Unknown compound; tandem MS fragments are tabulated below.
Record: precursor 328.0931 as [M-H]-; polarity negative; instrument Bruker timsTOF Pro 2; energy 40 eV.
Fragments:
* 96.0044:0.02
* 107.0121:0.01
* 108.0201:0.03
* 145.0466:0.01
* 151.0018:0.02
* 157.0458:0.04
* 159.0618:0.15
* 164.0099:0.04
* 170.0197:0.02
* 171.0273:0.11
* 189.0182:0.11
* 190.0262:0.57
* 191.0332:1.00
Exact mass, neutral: 329.0998. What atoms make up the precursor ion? C17H15FN3OS-. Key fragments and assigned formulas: 191.0332 C11H8FS-; 190.0262 C11H7FS-; 189.0182 C11H6FS-; 171.0273 C11H7S-. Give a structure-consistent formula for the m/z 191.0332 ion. C11H8FS-. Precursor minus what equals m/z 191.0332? C6H7N3O. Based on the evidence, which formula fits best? C17H16FN3OS. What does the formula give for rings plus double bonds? 11. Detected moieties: amide; benzene ring; thiophene; pyrazole; aryl fluoride. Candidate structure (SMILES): CCn1cc(NC(=O)c2cc(-c3ccc(F)cc3)c(C)s2)cn1. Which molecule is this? N-(1-ethyl-1H-pyrazol-4-yl)-4-(4-fluorophenyl)-5-methylthiophene-2-carboxamide.
